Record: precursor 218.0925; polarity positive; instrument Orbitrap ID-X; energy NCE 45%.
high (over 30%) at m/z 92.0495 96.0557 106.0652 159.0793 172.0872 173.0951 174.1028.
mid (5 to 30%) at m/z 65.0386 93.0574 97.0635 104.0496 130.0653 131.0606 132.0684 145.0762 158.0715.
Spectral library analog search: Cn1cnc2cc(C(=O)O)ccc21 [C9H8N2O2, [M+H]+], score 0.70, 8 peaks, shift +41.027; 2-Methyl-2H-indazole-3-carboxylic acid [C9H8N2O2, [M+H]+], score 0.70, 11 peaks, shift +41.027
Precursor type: [M+H]+
Monoisotopic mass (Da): 217.0851
Candidate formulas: C11H11N3O2 (+0.4 ppm), C8H15ClF3N (+3.3 ppm), C6H14F3N3S (-3.8 ppm), C6H12ClN7 (+4.4 ppm), C8H12FN3O3 (-4.8 ppm)
Write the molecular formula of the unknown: C11H11N3O2
Inferred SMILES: Cn1ccc(Nc2ccc(C(=O)O)cc2)n1
